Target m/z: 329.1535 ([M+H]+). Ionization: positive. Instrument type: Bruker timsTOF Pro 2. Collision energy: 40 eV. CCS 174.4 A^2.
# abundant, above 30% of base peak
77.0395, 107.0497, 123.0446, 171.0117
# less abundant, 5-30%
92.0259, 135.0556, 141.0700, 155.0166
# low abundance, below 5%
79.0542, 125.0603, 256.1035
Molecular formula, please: C15H24N2O4S. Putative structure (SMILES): COc1ccc(S(=O)(=O)NC(CC(C)C)C(=O)N(C)C)cc1.
